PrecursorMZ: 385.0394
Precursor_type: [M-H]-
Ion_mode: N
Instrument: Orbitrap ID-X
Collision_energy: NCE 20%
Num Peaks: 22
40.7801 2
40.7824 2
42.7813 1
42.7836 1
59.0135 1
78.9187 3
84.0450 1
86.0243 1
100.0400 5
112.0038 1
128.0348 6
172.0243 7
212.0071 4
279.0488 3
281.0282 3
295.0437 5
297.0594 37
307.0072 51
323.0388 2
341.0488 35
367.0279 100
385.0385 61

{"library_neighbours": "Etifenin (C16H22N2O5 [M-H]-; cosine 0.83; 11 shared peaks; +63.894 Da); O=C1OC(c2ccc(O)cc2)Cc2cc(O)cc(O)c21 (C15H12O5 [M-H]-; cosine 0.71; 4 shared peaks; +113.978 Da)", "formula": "C15H19BrN2O5", "precursor_ion": "C15H18BrN2O5-", "class": "Carboxylic acids and derivatives / Amino acids, peptides, and analogues", "groups": "carboxylic acid; amide; tertiary amine; benzene ring; aryl bromide", "name": "Mebrofenin", "smiles": "Cc1cc(C)c(NC(=O)CN(CC(=O)O)CC(=O)O)c(C)c1Br"}
